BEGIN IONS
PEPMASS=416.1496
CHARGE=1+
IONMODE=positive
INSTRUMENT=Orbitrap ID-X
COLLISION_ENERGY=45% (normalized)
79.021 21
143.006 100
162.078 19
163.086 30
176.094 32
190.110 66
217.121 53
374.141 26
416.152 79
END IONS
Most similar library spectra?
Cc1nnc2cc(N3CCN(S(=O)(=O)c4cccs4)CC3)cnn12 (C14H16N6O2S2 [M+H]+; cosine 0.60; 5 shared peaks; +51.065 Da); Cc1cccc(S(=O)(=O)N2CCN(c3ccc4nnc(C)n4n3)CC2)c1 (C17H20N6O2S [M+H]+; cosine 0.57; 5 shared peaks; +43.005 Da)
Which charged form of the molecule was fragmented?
[M+H]+
Molecule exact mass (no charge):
415.1427
Molecular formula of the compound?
C18H21N7O3S
Assign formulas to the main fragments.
374.141 C16H20N7O2S+, 190.110 C9H12N5+, 176.094 C8H10N5+, 162.078 C7H8N5+
Losses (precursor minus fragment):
C2H2O (ketene) to 374.141
What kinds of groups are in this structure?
amide, sulfonamide, benzene ring, piperazine
Compound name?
N-{4-[(4-{3-METHYL-[1,2,4]TRIAZOLO[4,3-B]PYRIDAZIN-7-YL}PIPERAZIN-1-YL)SULFONYL]PHENYL}ACETAMIDE
Structure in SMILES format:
CC(=O)Nc1ccc(S(=O)(=O)N2CCN(c3cnn4c(C)nnc4c3)CC2)cc1
